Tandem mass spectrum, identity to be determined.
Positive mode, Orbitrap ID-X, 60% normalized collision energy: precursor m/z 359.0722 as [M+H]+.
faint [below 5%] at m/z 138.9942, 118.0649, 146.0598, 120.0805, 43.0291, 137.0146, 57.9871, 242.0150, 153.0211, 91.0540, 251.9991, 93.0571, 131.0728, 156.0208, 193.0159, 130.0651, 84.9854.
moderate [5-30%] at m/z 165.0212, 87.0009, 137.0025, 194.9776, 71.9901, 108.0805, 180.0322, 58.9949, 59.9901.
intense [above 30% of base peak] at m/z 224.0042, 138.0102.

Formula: C17H15ClN4OS
Smiles: Cc1ccccc1NC(=O)CSc1n[nH]c(-c2ccc(Cl)cc2)n1
Name: 2-{[3-(4-chlorophenyl)-1H-1,2,4-triazol-5-yl]sulfanyl}-N-(2-methylphenyl)acetamide
